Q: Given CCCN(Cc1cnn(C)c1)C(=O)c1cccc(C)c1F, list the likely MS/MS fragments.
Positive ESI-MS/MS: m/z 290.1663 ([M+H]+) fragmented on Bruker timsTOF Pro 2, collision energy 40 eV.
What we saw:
95.061 100
109.045 7
136.056 2
137.040 36
